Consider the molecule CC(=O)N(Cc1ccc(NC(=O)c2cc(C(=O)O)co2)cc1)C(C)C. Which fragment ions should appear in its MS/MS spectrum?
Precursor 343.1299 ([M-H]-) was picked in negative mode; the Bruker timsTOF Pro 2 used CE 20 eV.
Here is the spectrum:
100.076(7%) | 229.136(6%) | 271.145(20%) | 299.140(100%)
Collision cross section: 210.6
